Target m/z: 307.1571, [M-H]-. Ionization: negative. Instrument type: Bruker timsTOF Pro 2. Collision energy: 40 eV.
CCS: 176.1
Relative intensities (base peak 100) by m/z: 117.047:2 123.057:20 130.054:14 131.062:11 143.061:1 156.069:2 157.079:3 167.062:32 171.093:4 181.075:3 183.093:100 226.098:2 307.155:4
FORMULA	C18H20N4O
SMILES	Cn1cccc1C(=O)N1CCCCC1c1nc2ccccc2[nH]1
NAME	2-[1-(1-methyl-1H-pyrrole-2-carbonyl)piperidin-2-yl]-1H-1,3-benzodiazole
